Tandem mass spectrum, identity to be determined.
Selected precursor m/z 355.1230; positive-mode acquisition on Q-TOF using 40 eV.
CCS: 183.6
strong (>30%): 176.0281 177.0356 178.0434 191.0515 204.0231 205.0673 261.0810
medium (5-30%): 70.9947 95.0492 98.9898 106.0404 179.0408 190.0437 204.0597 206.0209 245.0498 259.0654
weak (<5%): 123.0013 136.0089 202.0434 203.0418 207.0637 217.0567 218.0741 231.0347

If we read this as [M+H]+, the neutral should be 355.1230 - 1.0073 = 354.1157 Da.
Accurate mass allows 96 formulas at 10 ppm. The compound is C18H18N4O2S (+1.9 ppm, 12 rings plus double bonds).
Product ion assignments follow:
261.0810 C12H13N4OS+, loss of C6H6O
204.0231 C9H6N3OS+, loss of C9H13NO
178.0434 C8H8N3S+, loss of C10H11NO2
176.0281 C8H6N3S+, loss of C10H13NO2
95.0492 C6H7O+, loss of C12H12N4OS
Fragment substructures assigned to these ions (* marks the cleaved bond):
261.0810 *N(C(=O)c1sc(-c2ncccn2)nc1C)C1CC1
204.0231 *C(=O)c1sc(-c2ncccn2)nc1C
178.0434 *c1sc(-c2ncccn2)nc1C
176.0281 *c1sc(-c2ncccn2)nc1C
Verdict: Cc1ccc(CN(C(=O)c2sc(-c3ncccn3)nc2C)C2CC2)o1 (formula C18H18N4O2S).
